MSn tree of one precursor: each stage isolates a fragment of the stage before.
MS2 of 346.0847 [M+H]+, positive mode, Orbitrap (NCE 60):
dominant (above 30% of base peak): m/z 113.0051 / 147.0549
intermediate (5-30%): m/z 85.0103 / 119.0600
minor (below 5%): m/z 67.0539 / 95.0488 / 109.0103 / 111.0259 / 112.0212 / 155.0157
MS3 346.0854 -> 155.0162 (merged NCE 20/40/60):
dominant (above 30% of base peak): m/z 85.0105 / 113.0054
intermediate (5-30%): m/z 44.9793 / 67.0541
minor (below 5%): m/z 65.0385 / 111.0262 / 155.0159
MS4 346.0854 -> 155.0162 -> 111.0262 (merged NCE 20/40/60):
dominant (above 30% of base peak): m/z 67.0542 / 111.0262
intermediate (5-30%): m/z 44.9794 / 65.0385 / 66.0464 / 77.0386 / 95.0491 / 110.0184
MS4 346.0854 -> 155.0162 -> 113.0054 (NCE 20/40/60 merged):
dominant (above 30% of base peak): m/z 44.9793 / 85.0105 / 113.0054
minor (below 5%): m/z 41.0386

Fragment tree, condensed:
C16H16N3O4S+ -(C9H9N3O2)-> C7H7O2S+ -(CO2)-> C6H7S+
C16H16N3O4S+ -(C9H9N3O2)-> C7H7O2S+ -(C2H2O)-> C5H5OS+
{"formula": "C16H15N3O4S", "smiles": "O=C(O)CC(NC(=O)Cn1c(=O)[nH]c2ccccc21)c1cccs1"}
